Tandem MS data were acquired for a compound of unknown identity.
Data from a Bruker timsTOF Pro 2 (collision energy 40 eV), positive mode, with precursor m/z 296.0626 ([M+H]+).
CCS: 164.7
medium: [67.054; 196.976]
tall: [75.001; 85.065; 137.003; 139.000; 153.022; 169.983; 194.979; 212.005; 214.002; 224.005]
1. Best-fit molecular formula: C13H14ClN3OS
2. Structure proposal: Clc1ccccc1-c1nnc(NCC2CCCO2)s1
